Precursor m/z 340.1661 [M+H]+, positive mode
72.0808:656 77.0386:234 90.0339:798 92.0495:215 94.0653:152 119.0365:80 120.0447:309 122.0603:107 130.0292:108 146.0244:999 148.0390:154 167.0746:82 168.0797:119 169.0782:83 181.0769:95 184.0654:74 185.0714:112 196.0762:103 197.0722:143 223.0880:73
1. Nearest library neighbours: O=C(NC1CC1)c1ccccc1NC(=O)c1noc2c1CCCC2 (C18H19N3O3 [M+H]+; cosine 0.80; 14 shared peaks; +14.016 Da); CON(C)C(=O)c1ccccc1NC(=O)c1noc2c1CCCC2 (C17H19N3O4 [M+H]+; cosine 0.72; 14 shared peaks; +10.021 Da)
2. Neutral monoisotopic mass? 339.1583
3. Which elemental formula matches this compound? C19H21N3O3
4. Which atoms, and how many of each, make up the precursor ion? C19H22N3O3+
5. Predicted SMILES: O=C(Nc1ccccc1C(=O)N1CCCC1)c1noc2c1CCCC2
6. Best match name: N-[2-(pyrrolidine-1-carbonyl)phenyl]-4,5,6,7-tetrahydro-1,2-benzoxazole-3-carboxamide
7. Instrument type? Bruker timsTOF Pro 2
8. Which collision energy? 60 eV
9. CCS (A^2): 183.3
